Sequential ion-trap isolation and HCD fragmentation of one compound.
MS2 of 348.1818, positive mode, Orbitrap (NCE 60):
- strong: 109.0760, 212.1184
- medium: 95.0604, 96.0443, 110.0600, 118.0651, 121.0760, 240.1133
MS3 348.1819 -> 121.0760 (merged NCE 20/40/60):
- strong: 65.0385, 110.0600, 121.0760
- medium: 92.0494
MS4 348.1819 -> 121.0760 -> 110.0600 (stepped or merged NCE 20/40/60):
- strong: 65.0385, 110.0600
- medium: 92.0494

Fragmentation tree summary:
C20H22N5O+ -(C13H13N3O)-> C7H9N2+
{"adduct": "[M+H]+", "formula": "C20H21N5O", "smiles": "Cc1cccc(-c2nnc3n2CC(C(=O)Nc2cc(C)ccn2)CC3)c1"}
